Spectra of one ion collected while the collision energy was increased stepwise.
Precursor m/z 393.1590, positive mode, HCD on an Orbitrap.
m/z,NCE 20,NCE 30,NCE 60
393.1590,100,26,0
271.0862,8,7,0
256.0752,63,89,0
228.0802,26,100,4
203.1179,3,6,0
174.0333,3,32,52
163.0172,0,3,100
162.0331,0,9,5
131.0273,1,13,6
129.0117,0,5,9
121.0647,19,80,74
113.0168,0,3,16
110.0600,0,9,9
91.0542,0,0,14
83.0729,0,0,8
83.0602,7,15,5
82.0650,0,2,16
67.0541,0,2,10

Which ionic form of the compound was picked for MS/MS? [M+H]+. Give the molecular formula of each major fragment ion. 256.0752 C10H14N3O3S+, 228.0802 C9H14N3O2S+, 174.0333 C5H8N3O2S+, 121.0647 C8H9O+, 91.0542 C7H7+, 83.0602 C4H7N2+, 82.0650 C5H8N+, 67.0541 C5H7+. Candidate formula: C18H24N4O4S. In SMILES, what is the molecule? COc1cccc(CNC(=O)C2CCN(S(=O)(=O)c3cn(C)cn3)CC2)c1. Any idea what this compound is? N-[(3-METHOXYPHENYL)METHYL]-1-[(1-METHYL-1H-IMIDAZOL-4-YL)SULFONYL]PIPERIDINE-4-CARBOXAMIDE.
